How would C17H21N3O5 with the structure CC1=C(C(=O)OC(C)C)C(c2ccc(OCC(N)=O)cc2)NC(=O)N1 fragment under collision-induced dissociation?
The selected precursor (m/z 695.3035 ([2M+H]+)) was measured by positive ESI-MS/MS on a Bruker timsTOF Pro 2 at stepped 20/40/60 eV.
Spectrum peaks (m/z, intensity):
BEGIN PEAKS
137.0348; 6
155.0455; 84
179.0819; 3
197.0924; 100
205.0621; 12
245.0903; 3
348.1555; 30
END PEAKS
Collision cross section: 257.8
